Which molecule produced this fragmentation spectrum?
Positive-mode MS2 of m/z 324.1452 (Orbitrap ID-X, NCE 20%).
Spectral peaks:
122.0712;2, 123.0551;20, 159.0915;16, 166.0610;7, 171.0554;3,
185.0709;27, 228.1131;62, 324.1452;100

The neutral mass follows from [M+H]+ as 324.1452 - 1.0073 = 323.1379 Da.
The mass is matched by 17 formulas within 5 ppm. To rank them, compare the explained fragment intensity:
C17H17N5O2 -0.9 ppm, 100%
C9H19ClFN9O -1.8 ppm, 100%
C14H18FN5O3 -4.5 ppm, 100%
C12H18ClN9 +1.7 ppm, 95%
C9H21N7O4S +1.1 ppm, 84%
Tie-break: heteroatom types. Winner C17H17N5O2 (-0.9 ppm, RDBE 12); runner-up C14H18FN5O3 needs more element kinds.
My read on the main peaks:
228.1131 C13H14N3O+, loss of C4H4N2O
185.0709 C11H9N2O+, loss of C6H9N3O
166.0610 C7H8N3O2+, loss of C10H10N2
159.0915 C10H11N2+, loss of C7H7N3O2
123.0551 C6H7N2O+, loss of C11H11N3O
Which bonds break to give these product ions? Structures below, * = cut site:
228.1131 *CCNC(=O)c1cc(-c2ccccc2)nn1C
185.0709 *C(=O)c1cc(-c2ccccc2)nn1C
166.0610 *C(=O)NCCn1ncccc1=O
159.0915 *c1cc(-c2ccccc2)nn1C
Identified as Cn1nc(-c2ccccc2)cc1C(=O)NCCn1ncccc1=O (molecular formula C17H17N5O2).
